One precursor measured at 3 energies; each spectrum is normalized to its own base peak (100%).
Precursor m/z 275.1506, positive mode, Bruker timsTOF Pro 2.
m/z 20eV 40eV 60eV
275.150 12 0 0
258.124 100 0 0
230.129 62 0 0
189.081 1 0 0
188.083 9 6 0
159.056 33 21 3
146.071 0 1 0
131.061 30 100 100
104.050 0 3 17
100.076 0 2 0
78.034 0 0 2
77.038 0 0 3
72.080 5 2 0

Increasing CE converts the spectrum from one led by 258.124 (C14H16N3O2+) to one led by 131.061 (C8H7N2+).
ADDUCT: [M+H]+
FORMULA: C14H18N4O2
SMILES: C(C)(C)(CNC(=O)Cc1c[nH]c2ncccc12)C(N)=O
